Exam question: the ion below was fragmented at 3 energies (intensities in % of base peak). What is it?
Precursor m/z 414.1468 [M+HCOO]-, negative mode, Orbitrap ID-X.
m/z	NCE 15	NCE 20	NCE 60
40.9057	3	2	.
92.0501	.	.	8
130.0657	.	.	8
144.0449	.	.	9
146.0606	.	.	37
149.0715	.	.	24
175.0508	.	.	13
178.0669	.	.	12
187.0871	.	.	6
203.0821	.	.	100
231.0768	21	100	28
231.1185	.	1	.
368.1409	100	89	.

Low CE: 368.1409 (C20H19FN3O3-) most intense. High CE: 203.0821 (C11H11N2O2-) most intense.
fragments	368.1409 C20H19FN3O3-; 231.0768 C12H11N2O3-; 203.0821 C11H11N2O2-; 178.0669 C10H9FNO-; 175.0508 C9H7N2O2-; 149.0715 C8H9N2O-; 146.0606 C9H8NO-
formula	C20H20FN3O3
smiles	N(C)C(=O)c1cccc(NC(=O)C2CC(=O)N(c3ccc(F)c(C)c3)C2)c1
